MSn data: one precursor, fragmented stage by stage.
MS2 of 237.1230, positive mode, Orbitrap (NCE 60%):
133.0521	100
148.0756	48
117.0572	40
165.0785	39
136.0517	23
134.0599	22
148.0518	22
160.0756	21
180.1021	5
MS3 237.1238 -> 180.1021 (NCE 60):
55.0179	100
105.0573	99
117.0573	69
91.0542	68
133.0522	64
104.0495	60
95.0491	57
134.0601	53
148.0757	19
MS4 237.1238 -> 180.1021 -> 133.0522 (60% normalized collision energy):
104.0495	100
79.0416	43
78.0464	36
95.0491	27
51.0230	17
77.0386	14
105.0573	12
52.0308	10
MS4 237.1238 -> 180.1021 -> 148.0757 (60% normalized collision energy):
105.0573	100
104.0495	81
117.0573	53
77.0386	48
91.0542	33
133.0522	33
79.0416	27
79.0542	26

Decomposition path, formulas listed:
C12H17N2O3+ -(C2H3NO)-> C10H14NO2+ -(C2H7O)-> C8H7NO+
C12H17N2O3+ -(C2H3NO)-> C10H14NO2+ -(CH4O)-> C9H10NO+
Identify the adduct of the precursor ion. [M+H-H2O]+
Identify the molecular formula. C12H18N2O4
Structure, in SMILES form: COc1ccc(OC)c(C(O)CNC(=O)CN)c1
What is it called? midodrine
